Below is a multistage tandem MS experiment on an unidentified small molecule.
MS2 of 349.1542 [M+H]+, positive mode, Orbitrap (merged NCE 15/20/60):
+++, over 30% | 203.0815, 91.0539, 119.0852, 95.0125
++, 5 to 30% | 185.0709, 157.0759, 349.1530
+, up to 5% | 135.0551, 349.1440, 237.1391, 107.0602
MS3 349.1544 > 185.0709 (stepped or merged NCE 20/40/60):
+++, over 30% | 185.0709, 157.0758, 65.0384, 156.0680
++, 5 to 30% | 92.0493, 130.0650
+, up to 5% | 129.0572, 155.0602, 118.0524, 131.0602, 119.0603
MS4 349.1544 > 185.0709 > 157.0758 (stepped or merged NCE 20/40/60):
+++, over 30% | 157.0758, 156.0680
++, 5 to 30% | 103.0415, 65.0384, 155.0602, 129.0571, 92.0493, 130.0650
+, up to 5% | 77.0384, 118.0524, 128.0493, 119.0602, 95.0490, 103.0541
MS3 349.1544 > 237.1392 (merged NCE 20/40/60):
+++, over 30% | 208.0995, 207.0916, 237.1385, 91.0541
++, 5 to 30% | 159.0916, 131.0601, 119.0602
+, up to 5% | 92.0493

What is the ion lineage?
C21H21N2O3+ -(C10H12O2)-> C11H9N2O+ -(CO)-> C10H9N2+
C21H21N2O3+ -(C5H4O3)-> C16H17N2+
1. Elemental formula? C21H20N2O3
2. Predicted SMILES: CCC(C(=O)Nc1ccccc1NC(=O)c1ccco1)c1ccccc1
